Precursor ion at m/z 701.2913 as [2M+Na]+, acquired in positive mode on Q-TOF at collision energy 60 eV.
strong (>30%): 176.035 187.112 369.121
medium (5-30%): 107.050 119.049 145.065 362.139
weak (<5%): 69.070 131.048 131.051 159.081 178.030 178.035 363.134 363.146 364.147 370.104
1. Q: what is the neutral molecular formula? C17H25NO4S
2. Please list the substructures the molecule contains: methoxy; sulfonamide; benzene ring
3. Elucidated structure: COC(C)CS(=O)(=O)NC1CC2(CCCC2)Oc2ccccc21
4. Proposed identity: N-{3,4-dihydrospiro[1-benzopyran-2,1'-cyclopentan]-4-yl}-2-methoxypropane-1-sulfonamide
